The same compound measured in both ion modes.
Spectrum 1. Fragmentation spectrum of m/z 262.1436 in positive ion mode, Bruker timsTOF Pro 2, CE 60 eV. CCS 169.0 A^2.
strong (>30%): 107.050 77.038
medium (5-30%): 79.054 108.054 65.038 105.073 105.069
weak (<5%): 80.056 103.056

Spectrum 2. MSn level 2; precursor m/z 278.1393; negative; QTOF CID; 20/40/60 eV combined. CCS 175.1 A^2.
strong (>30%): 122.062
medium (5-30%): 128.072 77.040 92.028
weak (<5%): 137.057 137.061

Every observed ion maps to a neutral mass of 279.1469 from 262.1436 as [M+H-H2O]+, 279.1466 from 278.1393 as [M-H]-.
- So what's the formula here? C15H21NO4
- Major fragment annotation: from the [M-H]- precursor, 137.061 C8H9O2-; 128.072 C6H10NO2-; 122.062 C7H8NO-; 92.028 C6H4O-; 77.040 C6H5-
- Compound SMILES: CC(O)(C(=O)NCc1ccc(OCCO)cc1)C1CC1
